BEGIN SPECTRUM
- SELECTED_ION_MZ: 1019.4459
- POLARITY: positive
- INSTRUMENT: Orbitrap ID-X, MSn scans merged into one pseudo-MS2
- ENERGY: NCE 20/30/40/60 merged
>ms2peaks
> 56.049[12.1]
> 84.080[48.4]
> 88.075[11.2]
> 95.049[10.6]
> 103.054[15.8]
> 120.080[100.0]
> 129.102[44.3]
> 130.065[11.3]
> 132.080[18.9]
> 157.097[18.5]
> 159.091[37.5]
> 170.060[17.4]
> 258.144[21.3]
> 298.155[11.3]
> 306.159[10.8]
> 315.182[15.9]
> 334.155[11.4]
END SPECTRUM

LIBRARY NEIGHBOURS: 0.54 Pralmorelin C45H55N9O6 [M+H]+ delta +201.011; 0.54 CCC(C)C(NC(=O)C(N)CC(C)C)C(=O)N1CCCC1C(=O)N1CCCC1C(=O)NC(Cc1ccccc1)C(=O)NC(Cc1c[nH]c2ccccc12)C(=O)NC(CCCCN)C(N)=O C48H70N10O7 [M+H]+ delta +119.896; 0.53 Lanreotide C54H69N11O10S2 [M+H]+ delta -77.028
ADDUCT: [M+H]+
FORMULA: C49H66N10O10S2
DIAGNOSTIC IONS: 159.091 = tryptophan immonium, 130.065 = indolylmethyl (quinolinium), 120.080 = phenylalanine immonium
SMILES: CC(O)C(CO)NC(=O)C1CSSCC(NC(=O)C(N)Cc2ccccc2)C(=O)NC(Cc2ccccc2)C(=O)NC(Cc2c[nH]c3ccccc23)C(=O)NC(CCCCN)C(=O)NC(C(C)O)C(=O)N1
NAME: Octreotide
